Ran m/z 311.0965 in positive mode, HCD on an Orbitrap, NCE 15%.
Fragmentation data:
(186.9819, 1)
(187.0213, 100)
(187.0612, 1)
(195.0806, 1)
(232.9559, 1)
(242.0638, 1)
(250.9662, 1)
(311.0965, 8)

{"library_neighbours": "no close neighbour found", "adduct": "[M+H]+", "formula": "C16H14N4OS", "smiles": "O=C(c1ccc(-c2cccs2)cc1)N1CC(n2ccnn2)C1", "name": "(3-(1H-1,2,3-triazol-1-yl)azetidin-1-yl)(4-(thiophen-2-yl)phenyl)methanone"}
